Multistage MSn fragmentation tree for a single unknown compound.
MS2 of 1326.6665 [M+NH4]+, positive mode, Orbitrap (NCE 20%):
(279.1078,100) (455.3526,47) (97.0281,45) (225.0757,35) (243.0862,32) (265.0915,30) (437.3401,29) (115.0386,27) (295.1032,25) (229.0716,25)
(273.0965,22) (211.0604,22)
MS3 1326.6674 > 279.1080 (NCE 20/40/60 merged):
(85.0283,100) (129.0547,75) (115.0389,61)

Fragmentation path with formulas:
C62H104NO29+ -(C51H85NO21)-> C11H19O8+
- Suggest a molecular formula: C62H100O29
- Can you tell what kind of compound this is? Terpene glycosides
- Can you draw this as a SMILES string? CC1OC(OC2C(OC(=O)C34CCC(C)(C)CC3C3=CCC5C6(C)CCC(OC7OC(COC8OCC(O)C(O)C8O)C(O)C(O)C7O)C(C)(C)C6CCC5(C)C3(C)CC4O)OCC(O)C2O)C(O)C(O)C1OC1OCC(O)C(OC2OCC(O)C(O)C2O)C1O
- Assigned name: Astersaponin F
